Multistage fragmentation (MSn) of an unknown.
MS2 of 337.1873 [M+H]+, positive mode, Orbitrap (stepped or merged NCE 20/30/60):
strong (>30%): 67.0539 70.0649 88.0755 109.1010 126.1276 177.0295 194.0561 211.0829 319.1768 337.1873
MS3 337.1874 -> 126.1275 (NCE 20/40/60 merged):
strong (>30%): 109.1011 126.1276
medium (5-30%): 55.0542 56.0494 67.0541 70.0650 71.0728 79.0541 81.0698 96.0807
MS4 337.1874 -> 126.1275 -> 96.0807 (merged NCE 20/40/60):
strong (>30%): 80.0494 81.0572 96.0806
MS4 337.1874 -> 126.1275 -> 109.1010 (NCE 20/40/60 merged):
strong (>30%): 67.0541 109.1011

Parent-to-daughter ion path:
C16H25N4O4+ -(C8H9N3O4)-> C8H16N+ -(C2H6)-> C6H10N+
C16H25N4O4+ -(C8H9N3O4)-> C8H16N+ -(H3N)-> C8H13+
formula: C16H24N4O4
smiles: COc1ncc(NC(=O)NC2CC(C)(C)OC2(C)C)cc1C(N)=O
